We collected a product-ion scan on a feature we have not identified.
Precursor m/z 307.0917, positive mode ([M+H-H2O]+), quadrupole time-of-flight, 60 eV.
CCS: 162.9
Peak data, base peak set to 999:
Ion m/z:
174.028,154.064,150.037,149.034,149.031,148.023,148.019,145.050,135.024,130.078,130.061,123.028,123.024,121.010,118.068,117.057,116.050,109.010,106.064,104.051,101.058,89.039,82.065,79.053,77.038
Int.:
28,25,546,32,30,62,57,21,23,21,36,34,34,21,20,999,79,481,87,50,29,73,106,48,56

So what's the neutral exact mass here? 324.0944. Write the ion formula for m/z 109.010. C6H5S+. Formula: C15H17FN2O3S. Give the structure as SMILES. O=C1CSc2ccccc2N1CC(=O)N1CC(F)CC1CO.
